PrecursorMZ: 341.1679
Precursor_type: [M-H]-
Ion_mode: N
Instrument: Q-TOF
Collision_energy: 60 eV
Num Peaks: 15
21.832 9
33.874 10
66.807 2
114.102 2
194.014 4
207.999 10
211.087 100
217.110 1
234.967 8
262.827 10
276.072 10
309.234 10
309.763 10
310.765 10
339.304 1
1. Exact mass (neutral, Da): 342.1755
2. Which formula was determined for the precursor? C17H23F2N2O3-
3. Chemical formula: C17H24F2N2O3
4. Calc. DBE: 6
5. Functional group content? amide, alcohol, benzene ring
6. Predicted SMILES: CC(C)(C)c1ccc(C(=O)NCC(=O)NC(CCO)C(F)F)cc1
